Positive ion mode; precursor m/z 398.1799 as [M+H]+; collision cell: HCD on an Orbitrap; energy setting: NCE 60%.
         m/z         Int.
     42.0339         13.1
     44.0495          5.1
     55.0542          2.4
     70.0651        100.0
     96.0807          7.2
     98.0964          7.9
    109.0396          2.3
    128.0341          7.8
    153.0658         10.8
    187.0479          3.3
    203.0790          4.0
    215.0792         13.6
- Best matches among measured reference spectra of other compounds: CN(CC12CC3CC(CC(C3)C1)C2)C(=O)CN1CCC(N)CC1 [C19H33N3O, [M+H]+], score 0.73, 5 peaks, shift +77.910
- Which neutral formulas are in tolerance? C18H22F3N5O2 (+0.2 ppm), C17H33Cl2N3OS (+1.2 ppm), C17H26F3NO6 (+3.5 ppm), C17H27ClF3N3O2 (-4.4 ppm); 43 CHNOPSFCl formulas within 5 ppm
- Elemental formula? C18H22F3N5O2
- Exercise: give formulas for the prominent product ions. 215.0792 C10H10F3N2+; 153.0658 C7H9N2O2+; 98.0964 C6H12N+; 70.0651 C4H8N+; 42.0339 C2H4N+
- Compound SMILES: Cc1cnc(C(=O)N2CCn3c(C(F)(F)F)nc(C4CCN(C)CC4)c3C2)o1
